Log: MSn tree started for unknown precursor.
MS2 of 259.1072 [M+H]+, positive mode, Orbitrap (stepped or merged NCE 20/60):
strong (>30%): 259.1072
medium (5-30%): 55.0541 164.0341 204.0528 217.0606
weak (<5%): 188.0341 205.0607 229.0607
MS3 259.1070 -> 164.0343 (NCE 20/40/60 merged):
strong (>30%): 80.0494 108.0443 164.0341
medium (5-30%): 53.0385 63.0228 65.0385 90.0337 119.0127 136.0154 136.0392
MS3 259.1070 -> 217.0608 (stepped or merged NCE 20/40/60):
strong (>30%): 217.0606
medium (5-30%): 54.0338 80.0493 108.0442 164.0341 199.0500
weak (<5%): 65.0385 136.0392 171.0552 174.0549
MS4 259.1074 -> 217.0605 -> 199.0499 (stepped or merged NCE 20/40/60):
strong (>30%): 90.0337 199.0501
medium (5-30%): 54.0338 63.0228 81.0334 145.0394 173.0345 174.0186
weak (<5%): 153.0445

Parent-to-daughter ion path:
C14H15N2O3+ -(C3H6)-> C11H9N2O3+ -(H2O)-> C11H7N2O2+
Q: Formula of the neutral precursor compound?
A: C14H14N2O3
Q: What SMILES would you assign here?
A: O=C(O)c1ccc2c(=O)n3c(nc2c1)CCCCC3
